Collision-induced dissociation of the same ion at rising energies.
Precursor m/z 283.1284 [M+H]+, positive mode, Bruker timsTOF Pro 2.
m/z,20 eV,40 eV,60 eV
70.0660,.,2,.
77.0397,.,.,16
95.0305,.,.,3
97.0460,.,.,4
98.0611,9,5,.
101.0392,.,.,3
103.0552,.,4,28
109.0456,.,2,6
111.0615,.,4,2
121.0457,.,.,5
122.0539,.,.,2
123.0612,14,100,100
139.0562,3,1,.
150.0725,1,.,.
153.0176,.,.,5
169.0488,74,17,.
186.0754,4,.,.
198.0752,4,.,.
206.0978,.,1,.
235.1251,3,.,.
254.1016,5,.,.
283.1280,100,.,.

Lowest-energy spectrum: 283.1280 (C14H20FN2OS+) on top. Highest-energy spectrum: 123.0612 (C8H8F+) on top.
formula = C14H19FN2OS
smiles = CSCc1cc(F)ccc1CNC(=O)C1CCNC1
name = N-({4-fluoro-2-[(methylsulfanyl)methyl]phenyl}methyl)pyrrolidine-3-carboxamide
